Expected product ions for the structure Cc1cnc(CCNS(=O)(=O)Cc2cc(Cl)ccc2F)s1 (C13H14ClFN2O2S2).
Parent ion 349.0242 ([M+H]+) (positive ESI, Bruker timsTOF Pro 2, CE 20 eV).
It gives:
m/z (Th)	relative abundance	ion
114.038	0.344
143.007	1.000	C7H5ClF+
172.033	0.032
189.016	0.035
256.036	0.198
285.063	0.224
349.025	0.864	C13H15ClFN2O2S2+
